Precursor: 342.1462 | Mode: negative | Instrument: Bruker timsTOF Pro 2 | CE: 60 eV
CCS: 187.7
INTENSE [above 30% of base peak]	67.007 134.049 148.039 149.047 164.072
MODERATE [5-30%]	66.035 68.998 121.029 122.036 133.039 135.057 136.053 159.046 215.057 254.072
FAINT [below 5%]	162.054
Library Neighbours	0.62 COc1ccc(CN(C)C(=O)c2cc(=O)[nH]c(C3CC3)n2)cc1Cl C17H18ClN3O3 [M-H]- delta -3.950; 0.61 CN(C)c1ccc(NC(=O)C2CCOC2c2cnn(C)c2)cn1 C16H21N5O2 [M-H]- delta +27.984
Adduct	[M-H]-
Formula	C18H21N3O4
Smiles	COc1cc(CN(C)C(=O)c2cc(=O)[nH]c(C3CC3)n2)cc(OC)c1
